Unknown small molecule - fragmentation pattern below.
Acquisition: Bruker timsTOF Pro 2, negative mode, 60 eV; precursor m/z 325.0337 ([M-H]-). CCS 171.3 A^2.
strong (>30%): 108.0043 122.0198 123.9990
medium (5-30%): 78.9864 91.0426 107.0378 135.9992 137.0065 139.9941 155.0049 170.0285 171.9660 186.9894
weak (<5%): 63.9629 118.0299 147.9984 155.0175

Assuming [M-H]-, subtracting the adduct gives 325.0337 + 1.0073 = 326.0410 Da for the neutral.
Against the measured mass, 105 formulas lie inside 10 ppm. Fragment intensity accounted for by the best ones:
C10H15FN2O5S2 +1.0 ppm, 99%
C9H13F2N4O3PS -1.3 ppm, 97%
C10H13ClF2N4O2S -1.9 ppm, 97%
C13H14N2O4S2 +4.5 ppm, 99%
Result: C13H14N2O4S2 (+4.5 ppm, RDBE 8). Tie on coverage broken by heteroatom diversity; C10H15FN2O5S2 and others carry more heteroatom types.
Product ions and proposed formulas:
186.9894 C7H7O2S2-, loss of C6H6N2O2
171.9660 C6H4O2S2-, loss of C7H9N2O2
155.0049 C6H5NO2S-, loss of C7H8NO2S
137.0065 C7H5OS-, loss of C6H8N2O3S
135.9992 C7H4OS-, loss of C6H9N2O3S
123.9990 C6H4OS-, loss of C7H9N2O3S
122.0198 C7H6S-, loss of C6H7N2O4S
108.0043 C6H4S-, loss of C7H9N2O4S
78.9864 CH3O2S-, loss of C12H10N2O2S
Substructures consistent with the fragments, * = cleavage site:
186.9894 *Sc1ccc(S(C)(=O)=O)cc1
171.9660 *Sc1ccc(S(*)(=O)=O)cc1
122.0198 *CSc1ccc(*)cc1
108.0043 *Sc1ccc(*)cc1
What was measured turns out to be Cc1cc(NC(=O)CSc2ccc(S(C)(=O)=O)cc2)on1, i.e. C13H14N2O4S2.
